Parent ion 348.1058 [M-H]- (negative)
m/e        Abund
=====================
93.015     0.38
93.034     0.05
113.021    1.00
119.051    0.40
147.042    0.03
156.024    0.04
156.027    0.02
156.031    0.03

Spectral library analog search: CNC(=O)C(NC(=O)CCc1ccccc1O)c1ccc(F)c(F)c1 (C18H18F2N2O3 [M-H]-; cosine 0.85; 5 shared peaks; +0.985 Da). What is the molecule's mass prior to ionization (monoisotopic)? 349.1126. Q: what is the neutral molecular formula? C18H17F2NO4. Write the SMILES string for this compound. COC(=O)C(CNC(=O)c1ccc(F)c(F)c1)Cc1ccc(O)cc1. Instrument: Bruker timsTOF Pro 2. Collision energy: 60 eV. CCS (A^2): 178.4.
